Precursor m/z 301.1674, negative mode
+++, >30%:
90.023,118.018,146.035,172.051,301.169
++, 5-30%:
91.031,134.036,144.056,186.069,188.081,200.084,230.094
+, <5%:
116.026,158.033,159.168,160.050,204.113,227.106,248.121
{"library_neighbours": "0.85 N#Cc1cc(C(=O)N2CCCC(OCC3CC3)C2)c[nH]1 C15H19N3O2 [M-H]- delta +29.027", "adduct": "[M-H]-", "candidate_formulas": "C8H24ClFN8O (+0.4 ppm), C16H22N4O2 (+1.3 ppm), C10H24F2N4O4 (-6.2 ppm), C9H19FN10O (+6.4 ppm), C13H26N4O2S (-9.8 ppm); 16 CHNOPSFCl formulas within 10 ppm", "formula": "C16H22N4O2", "precursor_ion": "C16H21N4O2-", "smiles": "c1c(C(=O)N(CC2CC2)CC2CN(C)CCO2)c[nH]c1C#N", "instrument": "Bruker timsTOF Pro 2", "collision_energy": "40 eV", "ccs": "179.6"}
